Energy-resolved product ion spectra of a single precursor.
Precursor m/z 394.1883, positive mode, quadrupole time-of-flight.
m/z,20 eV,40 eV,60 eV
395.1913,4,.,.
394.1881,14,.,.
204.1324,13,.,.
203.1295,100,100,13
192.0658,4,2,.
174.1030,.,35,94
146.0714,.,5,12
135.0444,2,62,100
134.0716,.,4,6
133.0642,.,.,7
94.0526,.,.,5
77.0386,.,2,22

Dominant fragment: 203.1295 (C11H15N4+) at low energy, 135.0444 (C8H7O2+) at high energy.
adduct: [M+H]+
formula: C21H23N5O3
smiles: COc1ccccc1C(=O)NCC(=O)N1CCCC(c2nnc3ccccn23)C1
